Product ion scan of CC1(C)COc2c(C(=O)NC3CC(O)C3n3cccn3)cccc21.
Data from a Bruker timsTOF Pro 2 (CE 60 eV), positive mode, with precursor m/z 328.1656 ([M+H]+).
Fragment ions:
MZ: [77.0386, 91.0543, 103.0544, 105.0338, 107.0494, 117.0703, 119.0861, 131.0491, 132.0573, 133.0290, 147.0446, 175.0760]
y: [106, 148, 30, 284, 30, 29, 34, 40, 61, 1000, 86, 266]
